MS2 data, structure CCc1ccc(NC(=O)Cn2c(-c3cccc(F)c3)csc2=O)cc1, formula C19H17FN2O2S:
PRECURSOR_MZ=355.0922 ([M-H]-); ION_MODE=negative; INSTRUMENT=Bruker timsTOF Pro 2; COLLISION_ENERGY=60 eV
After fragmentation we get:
Large [>30%]: 151.0031
Medium [5-30%]: 101.0395 121.0459 144.0811 148.0567 165.0058 178.0122 180.0284 194.0091
Small [<5%]: 95.0294 119.0299 128.0502 175.0451
CCS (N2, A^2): 188.5
